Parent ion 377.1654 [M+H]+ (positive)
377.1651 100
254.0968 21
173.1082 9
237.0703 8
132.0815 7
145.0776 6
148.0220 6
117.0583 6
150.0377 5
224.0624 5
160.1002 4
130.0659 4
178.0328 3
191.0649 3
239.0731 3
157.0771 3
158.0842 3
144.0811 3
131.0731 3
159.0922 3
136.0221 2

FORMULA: C18H24N4O3S
FRAGMENTS: 254.0968 C11H16N3O2S+, 237.0703 C11H13N2O2S+, 173.1082 C11H13N2+, 145.0776 C9H9N2+, 132.0815 C9H10N+
GROUPS: tertiary amine, aniline nitrogen, sulfonamide, benzene ring, piperazine
SMILES: NS(=O)(=O)c1ccccc1N1CCN(Cc2noc3c2CCCC3)CC1
INSTRUMENT: Bruker timsTOF Pro 2
COLLISION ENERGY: stepped 20/40/60 eV
CCS: 188.9
